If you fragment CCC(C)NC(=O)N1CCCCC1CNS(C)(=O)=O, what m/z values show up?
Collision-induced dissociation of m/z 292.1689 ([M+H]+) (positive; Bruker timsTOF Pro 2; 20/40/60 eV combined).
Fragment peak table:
79.0545 2 C6H7+
81.0702 5 C6H9+
84.0810 5 C5H10N+
98.0967 24 C6H12N+
115.1228 3 C6H15N2+
141.1024 6 C7H13N2O+
193.1010 100 C7H17N2O2S+
195.0976 6
Ion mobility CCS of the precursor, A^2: 164.5
